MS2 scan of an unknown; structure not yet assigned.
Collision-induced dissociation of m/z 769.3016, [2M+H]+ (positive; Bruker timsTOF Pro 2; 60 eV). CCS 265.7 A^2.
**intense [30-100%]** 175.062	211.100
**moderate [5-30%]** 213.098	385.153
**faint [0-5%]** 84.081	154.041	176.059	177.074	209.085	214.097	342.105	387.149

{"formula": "C19H21ClN6O", "smiles": "Cn1cc(-c2n[nH]cc2C(=O)N2CCCN(c3ccccc3Cl)CC2)cn1"}
